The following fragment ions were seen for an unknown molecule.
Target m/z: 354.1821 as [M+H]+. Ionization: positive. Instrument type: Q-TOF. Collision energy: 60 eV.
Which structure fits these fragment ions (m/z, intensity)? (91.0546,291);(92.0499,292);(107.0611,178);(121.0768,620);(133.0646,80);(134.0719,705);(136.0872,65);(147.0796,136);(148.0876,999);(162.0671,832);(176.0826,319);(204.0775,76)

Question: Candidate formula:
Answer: C20H23N3O3
Question: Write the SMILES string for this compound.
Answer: c1(OCC(=O)N2CC(=O)Nc3c(C)ccnc32)ccccc1C(C)CC
